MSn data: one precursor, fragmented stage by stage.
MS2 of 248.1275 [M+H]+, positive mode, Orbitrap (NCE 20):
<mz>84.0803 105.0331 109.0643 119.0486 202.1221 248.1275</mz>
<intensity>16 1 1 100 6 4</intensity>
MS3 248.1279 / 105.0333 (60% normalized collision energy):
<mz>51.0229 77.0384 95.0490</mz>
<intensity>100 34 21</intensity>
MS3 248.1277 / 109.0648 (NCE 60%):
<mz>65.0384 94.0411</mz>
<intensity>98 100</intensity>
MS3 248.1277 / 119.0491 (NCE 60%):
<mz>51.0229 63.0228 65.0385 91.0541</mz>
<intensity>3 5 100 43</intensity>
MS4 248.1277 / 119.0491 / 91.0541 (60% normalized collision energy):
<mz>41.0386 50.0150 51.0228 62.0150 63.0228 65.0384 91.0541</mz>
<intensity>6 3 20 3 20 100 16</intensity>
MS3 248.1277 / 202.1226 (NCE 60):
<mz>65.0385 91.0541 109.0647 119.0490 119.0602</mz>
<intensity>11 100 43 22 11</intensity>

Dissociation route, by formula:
C14H18NO3+, minus C7H13NO2 gives C7H5O+
C14H18NO3+, minus C6H11NO2 gives C8H7O+, minus CO gives C7H7+
C14H18NO3+, minus CH2O2 gives C13H16NO+
{"formula": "C14H17NO3", "smiles": "Cc1cccc(C(=O)N2CCCCC2C(=O)O)c1", "name": "1-(3-METHYLBENZOYL)PIPERIDINE-2-CARBOXYLIC ACID"}
